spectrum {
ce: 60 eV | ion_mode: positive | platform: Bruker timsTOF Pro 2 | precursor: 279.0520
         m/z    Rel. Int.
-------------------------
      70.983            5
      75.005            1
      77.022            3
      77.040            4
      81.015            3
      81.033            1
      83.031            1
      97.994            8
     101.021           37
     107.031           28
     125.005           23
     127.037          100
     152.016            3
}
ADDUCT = [M+H]+
NEUTRAL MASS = 278.0438
PRECURSOR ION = C12H9F2N4S+
FRAGMENTS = 152.016 C5H4N4S+, 127.037 C7H5F2+, 107.031 C7H4F+, 77.040 C6H5+
DIAGNOSTIC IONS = 77.040 = phenyl
FORMULA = C12H8F2N4S
RDBE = 10
GROUPS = thioether; benzene ring; imidazole; pyrimidine; aryl fluoride
SMILES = Fc1cc(F)cc(CSc2ncnc3[nH]cnc23)c1
